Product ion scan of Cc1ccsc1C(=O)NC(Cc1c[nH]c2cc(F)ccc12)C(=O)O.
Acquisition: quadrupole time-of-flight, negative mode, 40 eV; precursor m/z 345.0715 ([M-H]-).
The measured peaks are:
30-100%: 97.012 [C5H5S-]. 5-30%: 134.040 [C8H5FN-], 148.057 [C9H7FN-], 154.033 [C7H8NOS-], 160.057 [C10H7FN-], 176.051, 180.012 [C8H6NO2S-], 198.023 [C8H8NO3S-], 203.062. 0-5%: 70.996, 96.004 [C5H4S-], 99.027 [C5H7S-], 100.004 [C3H2NO3-], 120.045, 136.022 [C7H6NS-], 146.040 [C9H5FN-], 175.068 [C10H8FN2-].
Ion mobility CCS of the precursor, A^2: 178.0
